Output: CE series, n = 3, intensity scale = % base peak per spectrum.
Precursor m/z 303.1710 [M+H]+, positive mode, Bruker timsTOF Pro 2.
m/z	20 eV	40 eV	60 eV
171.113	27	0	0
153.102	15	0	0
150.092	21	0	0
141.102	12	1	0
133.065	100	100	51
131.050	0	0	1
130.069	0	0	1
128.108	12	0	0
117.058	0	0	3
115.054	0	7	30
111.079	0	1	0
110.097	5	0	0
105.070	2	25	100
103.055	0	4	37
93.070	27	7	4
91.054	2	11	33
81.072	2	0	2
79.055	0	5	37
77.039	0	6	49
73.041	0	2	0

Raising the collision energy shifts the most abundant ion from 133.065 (C9H9O+) to 105.070 (C8H9+).
1. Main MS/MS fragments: 171.113 C8H15N2O2+, 153.102 C8H13N2O+, 150.092 C9H12NO+, 141.102 C7H13N2O+, 133.065 C9H9O+, 128.108 C7H14NO+, 115.054 C9H7+, 105.070 C8H9+
2. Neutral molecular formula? C17H22N2O3
3. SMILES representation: O=C(NCCC1=CCOCC1)NC1c2ccccc2CC1O
